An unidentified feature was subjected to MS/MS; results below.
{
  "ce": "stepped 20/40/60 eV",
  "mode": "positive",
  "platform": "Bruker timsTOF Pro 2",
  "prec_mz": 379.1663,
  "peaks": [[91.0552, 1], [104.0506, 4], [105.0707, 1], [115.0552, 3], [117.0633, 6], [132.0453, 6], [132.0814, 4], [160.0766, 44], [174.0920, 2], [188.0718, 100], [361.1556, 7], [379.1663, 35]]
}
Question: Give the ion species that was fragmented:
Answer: [M+H]+
Question: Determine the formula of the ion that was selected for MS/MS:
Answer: C22H23N2O4+
Question: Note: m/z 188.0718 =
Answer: C11H10NO2+
Question: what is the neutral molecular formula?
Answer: C22H22N2O4
Question: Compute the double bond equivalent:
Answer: 13
Question: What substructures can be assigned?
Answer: carboxylic acid; amide; lactam; benzene ring; pyrrolidine
Question: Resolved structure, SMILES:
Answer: O=C(O)C1CN(C(=O)c2cccc(N3CCCC3=O)c2)CC1c1ccccc1
